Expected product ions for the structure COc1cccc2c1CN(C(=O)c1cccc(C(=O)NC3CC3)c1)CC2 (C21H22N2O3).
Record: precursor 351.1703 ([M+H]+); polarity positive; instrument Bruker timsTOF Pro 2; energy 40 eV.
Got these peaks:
strong (>30%): 133.0288 [C8H5O2+] 188.0710 [C11H10NO2+]
medium (5-30%): 132.0449 [C8H6NO+] 105.0341 [C7H5O+] 115.0547 [C9H7+] 117.0705 [C9H9+] 160.0759 [C10H10NO+] 159.0447 [C10H7O2+] 142.0658 [C10H8N+]
weak (<5%): 77.0391 [C6H5+] 132.0813 [C9H10N+] 117.0579 [C8H7N+] 104.0258 [C7H4O+]
CCS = 188.1
